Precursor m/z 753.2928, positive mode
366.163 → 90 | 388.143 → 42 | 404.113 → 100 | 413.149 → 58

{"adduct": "[2M+Na]+", "neutral_mass": "365.1506", "formula": "C18H24ClN3O3", "instrument": "Bruker timsTOF Pro 2", "collision_energy": "20 eV", "ccs": "258.8"}
